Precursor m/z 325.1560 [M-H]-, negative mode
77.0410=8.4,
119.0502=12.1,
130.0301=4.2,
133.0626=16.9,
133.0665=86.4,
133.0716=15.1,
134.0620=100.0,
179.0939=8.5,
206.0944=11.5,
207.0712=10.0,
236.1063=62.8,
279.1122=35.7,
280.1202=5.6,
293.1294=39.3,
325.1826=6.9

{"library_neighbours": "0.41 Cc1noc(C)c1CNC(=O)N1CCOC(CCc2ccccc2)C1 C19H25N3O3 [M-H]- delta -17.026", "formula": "C19H22N2O3", "fragments": "236.1063 C16H14NO-; 134.0620 C8H8NO-; 133.0665 C9H9O-", "rdbe": "10", "smiles": "c1(C(=O)NC(C)(COC)c2ccccc2)cccc(C(=O)NC)c1", "instrument": "Bruker timsTOF Pro 2", "collision_energy": "40 eV", "ccs": "185.5"}
